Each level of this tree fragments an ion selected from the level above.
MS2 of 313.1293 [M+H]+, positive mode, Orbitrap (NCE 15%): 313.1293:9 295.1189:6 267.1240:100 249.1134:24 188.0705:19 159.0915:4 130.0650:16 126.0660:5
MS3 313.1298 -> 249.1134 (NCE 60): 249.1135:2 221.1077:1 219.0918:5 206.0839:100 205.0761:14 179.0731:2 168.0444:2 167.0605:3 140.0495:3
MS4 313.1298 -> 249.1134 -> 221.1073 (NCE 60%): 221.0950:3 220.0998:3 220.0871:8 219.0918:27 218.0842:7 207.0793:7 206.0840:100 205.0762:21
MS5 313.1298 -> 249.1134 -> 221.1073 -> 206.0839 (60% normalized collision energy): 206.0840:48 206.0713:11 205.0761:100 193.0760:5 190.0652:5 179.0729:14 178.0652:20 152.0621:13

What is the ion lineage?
C16H17N4O3+ -(CH4O3)-> C15H13N4+ -(N2)-> C15H13N2+ -(CH3)-> C14H10N2+
formula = C16H16N4O3
smiles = C(c1c[nH]c2ccccc12)C(NC(=O)c1cc(C)[nH]n1)C(=O)O
